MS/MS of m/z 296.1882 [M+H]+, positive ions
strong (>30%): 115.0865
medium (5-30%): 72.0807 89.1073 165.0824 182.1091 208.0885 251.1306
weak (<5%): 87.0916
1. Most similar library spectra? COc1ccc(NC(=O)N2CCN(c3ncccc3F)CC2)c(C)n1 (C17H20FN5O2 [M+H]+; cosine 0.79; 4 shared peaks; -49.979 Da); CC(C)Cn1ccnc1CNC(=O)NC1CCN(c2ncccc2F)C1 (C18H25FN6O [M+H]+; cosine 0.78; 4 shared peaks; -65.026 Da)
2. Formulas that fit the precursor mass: C14H22FN5O (+0.3 ppm), C14H30FNS2 (+1.9 ppm), C13H26FNO5 (+4.8 ppm); 7 CHNOPSFCl formulas within 5 ppm
3. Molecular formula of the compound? C14H22FN5O
4. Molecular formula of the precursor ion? C14H23FN5O+
5. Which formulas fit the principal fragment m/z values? 182.1091 C9H13FN3+, 115.0865 C5H11N2O+, 72.0807 C4H10N+
6. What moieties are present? tertiary amine, urea, pyridine, pyrrolidine, aryl fluoride
7. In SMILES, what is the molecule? CN(C)CCNC(=O)NC1CCN(c2ncccc2F)C1
8. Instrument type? Orbitrap ID-X
9. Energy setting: NCE 30
